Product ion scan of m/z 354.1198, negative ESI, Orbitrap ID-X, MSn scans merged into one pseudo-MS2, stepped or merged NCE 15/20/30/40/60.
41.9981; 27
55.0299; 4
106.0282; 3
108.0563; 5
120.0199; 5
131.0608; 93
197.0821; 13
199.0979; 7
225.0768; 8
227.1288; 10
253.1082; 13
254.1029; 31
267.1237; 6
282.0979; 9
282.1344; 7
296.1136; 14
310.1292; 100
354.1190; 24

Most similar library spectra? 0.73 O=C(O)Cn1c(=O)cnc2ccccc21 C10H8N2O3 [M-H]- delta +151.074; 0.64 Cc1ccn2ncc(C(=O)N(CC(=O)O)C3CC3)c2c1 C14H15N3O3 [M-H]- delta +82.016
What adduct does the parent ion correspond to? [M-H]-
Neutral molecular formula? C17H17N5O4
Q: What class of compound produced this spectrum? Amines
Which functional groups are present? carboxylic acid, aniline nitrogen, benzene ring, imidazole, pyrimidine
Give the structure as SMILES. Cc1ccccc1N1CCn2c1nc1c2c(=O)n(CC(=O)O)c(=O)n1C
